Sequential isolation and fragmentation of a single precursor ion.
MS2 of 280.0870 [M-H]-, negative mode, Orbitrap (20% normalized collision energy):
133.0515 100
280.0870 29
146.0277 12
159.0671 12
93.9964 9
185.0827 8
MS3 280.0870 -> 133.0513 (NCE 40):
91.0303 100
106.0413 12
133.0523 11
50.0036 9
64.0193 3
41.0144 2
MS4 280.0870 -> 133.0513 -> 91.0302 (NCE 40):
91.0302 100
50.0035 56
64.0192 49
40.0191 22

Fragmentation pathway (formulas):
C11H14N5O2S- -(C5H9NO2S)-> C6H5N4- -(CH2N2)-> C5H3N2-
formula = C11H15N5O2S
smiles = CS(=O)(=O)NC1CC(Nc2ncnc3[nH]ccc23)C1
